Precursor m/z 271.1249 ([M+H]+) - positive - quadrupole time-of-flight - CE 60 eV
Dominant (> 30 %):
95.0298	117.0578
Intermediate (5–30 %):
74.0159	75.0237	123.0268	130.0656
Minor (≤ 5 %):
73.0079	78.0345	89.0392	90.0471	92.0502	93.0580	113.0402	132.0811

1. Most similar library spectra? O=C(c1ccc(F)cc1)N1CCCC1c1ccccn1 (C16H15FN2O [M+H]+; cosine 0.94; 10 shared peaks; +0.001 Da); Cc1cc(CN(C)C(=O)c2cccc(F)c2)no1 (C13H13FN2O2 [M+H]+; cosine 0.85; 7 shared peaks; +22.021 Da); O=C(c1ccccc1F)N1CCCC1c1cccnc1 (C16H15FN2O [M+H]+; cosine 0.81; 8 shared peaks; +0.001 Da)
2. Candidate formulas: C16H15FN2O (+2.9 ppm), C6H13F3N8O (+4.4 ppm), C19H14N2 (+7.1 ppm), C13H19FN2OS (-9.6 ppm); 24 CHNOPSFCl formulas within 10 ppm
3. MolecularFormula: C16H15FN2O
4. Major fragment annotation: 132.0811 C9H10N+, 130.0656 C9H8N+, 117.0578 C8H7N+, 95.0298 C6H4F+
5. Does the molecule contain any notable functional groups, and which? amide; benzene ring; pyridine; pyrrolidine; aryl fluoride
6. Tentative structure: O=C(c1cccc(F)c1)N1CCCC1c1ccccn1
